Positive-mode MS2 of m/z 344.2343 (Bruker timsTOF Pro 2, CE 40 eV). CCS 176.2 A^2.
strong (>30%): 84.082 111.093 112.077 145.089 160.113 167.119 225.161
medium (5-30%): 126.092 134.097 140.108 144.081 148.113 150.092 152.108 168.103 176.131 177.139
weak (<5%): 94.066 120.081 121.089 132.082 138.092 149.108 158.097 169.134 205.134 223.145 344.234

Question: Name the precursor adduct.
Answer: [M+H]+
Question: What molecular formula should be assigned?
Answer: C20H29N3O2
Question: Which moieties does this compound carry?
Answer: amide; aniline nitrogen; benzene ring; piperidine
Question: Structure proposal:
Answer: CCC(=O)N1CCCC(C(=O)N2Cc3ccccc3N(C)CC2C)C1
